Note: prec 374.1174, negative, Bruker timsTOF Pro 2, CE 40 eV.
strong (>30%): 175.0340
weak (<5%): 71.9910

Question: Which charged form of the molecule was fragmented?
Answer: [M-H]-
Question: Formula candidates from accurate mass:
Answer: C18H21N3O4S (-1.6 ppm), C9H20F6N5O2P (-3.2 ppm), C17H26ClNO4S (-6.5 ppm); 104 CHNOPSFCl formulas within 10 ppm
Question: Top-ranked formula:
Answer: C18H21N3O4S
Question: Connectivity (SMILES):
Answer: O=C(Nc1ncc(-c2ccccc2)s1)NC1(CC(=O)OC)CCOCC1
